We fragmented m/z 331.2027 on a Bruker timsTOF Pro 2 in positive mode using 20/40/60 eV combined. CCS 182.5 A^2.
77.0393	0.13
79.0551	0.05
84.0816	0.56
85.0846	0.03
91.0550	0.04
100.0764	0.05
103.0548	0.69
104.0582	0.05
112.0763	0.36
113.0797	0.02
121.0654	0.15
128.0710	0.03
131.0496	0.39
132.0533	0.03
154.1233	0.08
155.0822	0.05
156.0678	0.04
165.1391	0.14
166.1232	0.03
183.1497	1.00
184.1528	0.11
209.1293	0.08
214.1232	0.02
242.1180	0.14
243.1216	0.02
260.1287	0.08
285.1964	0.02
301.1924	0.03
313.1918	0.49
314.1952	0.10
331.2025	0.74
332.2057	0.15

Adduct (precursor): [M+H]+. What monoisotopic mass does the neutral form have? 330.1943. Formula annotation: C19H26N2O3. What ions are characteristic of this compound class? 84.0816 = tetrahydropyridinium (piperidine type); 77.0393 = phenyl. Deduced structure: O=C(NCC1CC1)C1CCCN(C(=O)C(CO)c2ccccc2)C1.
